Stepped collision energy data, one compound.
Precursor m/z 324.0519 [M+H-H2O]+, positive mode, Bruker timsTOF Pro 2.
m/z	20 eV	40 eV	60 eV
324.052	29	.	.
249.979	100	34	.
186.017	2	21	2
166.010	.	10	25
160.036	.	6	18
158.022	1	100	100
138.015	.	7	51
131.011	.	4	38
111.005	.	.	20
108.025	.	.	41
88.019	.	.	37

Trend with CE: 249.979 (C8H3F3NO3S+) dominant early, 158.022 (C7H3F3N+) dominant late.
Question: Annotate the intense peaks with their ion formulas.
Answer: 249.979 C8H3F3NO3S+, 186.017 C8H3F3NO+, 166.010 C8H2F2NO+, 160.036 C7H5F3N+, 158.022 C7H3F3N+, 138.015 C7H2F2N+
Question: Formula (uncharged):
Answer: C12H14F3NO5S
Question: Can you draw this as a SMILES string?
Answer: COC(C)CS(=O)(=O)Nc1ccc(C(=O)O)c(C(F)(F)F)c1
Question: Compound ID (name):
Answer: 4-(2-methoxypropanesulfonamido)-2-(trifluoromethyl)benzoic acid
